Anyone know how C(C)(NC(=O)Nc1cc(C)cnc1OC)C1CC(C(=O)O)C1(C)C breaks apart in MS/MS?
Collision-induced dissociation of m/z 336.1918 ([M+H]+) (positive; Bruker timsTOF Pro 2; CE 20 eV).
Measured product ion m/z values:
    109.102:54 "C8H13+"
    124.064:25 "C6H8N2O+"
    125.072:20 "C6H9N2O+"
    137.097:21 "C9H13O+"
    139.088:392 "C7H11N2O+"
    154.123:31 "C9H16NO+"
    165.067:446 "C8H9N2O2+"
    172.134:43 "C9H18NO2+"
    182.093:96 "C8H12N3O2+"
    336.192:1000 "C17H26N3O4+"
Ion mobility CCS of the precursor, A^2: 186.0
